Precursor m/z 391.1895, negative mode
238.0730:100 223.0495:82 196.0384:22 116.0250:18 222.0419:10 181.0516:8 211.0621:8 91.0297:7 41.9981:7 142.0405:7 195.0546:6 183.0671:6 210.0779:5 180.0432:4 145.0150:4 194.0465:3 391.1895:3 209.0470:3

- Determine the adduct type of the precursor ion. [M-H]-
- exact_mass_neutral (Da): 392.1961
- Formula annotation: C21H24N6O2
- Which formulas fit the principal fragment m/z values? 238.0730 C12H8N5O-; 223.0495 C11H5N5O-; 222.0419 C11H4N5O-
- SMILES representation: COC1C2CC3CN(C(=O)Nc4c(-c5cnn(C)c5)nc5ccccn45)C1C3C2
- Which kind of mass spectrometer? Orbitrap ID-X
- Energy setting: NCE 60
